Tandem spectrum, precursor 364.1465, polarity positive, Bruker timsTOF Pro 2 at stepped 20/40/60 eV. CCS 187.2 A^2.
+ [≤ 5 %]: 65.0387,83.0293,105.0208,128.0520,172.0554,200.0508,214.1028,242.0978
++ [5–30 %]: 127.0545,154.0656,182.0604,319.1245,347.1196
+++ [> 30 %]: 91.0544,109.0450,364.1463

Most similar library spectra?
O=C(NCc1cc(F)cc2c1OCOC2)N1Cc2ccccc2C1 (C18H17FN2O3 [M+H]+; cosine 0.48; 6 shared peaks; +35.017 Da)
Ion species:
[M+H]+
Give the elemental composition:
C21H18FN3O2
What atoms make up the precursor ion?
C21H19FN3O2+
Functional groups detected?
amide, benzene ring, pyridine, aryl fluoride
Write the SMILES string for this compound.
NC(=O)c1ccc(C(=O)N(Cc2ccccc2)Cc2ccccc2F)cn1
